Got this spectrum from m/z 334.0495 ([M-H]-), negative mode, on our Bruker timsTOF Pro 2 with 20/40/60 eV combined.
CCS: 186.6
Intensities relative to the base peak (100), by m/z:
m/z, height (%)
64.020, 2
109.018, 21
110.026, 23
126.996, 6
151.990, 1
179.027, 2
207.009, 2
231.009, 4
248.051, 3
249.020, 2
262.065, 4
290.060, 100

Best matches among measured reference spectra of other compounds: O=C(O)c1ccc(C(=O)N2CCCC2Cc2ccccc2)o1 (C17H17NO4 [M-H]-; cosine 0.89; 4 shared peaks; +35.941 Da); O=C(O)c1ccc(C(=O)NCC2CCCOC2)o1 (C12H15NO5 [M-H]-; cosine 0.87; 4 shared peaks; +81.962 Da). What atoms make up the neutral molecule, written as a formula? C16H14ClNO5. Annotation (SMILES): O=C(O)c1ccc(C(=O)NC2CCCOc3cc(Cl)ccc32)o1.
